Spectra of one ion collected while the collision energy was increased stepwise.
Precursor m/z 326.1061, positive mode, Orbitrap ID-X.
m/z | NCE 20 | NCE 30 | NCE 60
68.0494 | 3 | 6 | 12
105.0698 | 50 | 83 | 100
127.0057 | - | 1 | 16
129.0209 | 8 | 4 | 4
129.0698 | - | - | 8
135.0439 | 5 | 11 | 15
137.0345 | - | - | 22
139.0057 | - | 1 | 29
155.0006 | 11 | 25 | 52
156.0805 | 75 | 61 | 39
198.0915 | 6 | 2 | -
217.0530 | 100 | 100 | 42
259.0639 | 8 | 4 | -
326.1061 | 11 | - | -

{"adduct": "[M+H]+", "fragments": "156.0805 C11H10N+, 155.0006 C6H4ClN2O+, 139.0057 C6H4ClN2+, 127.0057 C5H4ClN2+, 105.0698 C8H9+, 68.0494 C4H6N+", "formula": "C18H16ClN3O", "smiles": "O=C(CC(c1ccccc1)n1cccc1)Nc1ccc(Cl)nc1", "name": "EiM08-39230"}
